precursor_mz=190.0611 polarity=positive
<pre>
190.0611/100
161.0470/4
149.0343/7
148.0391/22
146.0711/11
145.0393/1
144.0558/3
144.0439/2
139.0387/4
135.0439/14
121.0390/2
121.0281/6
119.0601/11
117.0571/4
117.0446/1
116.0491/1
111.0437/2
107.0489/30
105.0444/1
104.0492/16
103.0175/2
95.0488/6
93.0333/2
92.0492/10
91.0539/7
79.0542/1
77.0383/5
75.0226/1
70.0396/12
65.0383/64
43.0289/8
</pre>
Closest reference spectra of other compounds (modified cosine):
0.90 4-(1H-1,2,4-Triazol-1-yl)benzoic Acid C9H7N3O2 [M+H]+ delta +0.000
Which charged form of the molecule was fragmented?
[M+H]+
Which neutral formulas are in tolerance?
C9H7N3O2 (0.0 ppm), C6H11ClF3N (+3.2 ppm), C4H10F3N3S (-4.9 ppm)
MolecularFormula:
C9H7N3O2
Q: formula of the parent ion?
C9H8N3O2+
Which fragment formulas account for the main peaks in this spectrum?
146.0711 C8H8N3+; 121.0281 C7H5O2+; 107.0489 C7H7O+; 95.0488 C6H7O+; 70.0396 C2H4N3+
What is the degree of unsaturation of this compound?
8
Proposed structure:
O=C(O)c1ccc(-n2cnnc2)cc1
Name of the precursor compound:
4-(4H-1,2,4-triazol-4-yl)benzoic acid
Which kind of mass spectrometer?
Orbitrap ID-X
Which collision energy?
45% (normalized)
